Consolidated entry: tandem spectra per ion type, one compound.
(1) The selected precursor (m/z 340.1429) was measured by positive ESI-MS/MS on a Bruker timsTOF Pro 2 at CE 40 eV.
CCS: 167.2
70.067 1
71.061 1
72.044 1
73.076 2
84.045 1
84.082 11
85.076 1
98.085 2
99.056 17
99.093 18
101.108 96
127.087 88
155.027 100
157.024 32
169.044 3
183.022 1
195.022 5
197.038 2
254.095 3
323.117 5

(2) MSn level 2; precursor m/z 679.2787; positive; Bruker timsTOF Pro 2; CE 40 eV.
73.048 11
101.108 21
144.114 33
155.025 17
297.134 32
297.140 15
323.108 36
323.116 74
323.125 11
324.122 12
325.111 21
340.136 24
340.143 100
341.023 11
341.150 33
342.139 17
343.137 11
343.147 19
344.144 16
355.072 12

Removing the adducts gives 339.1356 from 340.1429 as [M+H]+; 339.1357 from 679.2787 as [2M+H]+.
Based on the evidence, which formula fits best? C16H22ClN3O3
Determine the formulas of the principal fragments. from the [2M+H]+ precursor, 340.143 C16H23ClN3O3+, 323.116 C16H20ClN2O3+, 144.114 C6H14N3O+, 101.108 C5H13N2+
Proposed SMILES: COc1ccc(CCC(=O)N2CCCN(C(N)=O)CC2)cc1Cl
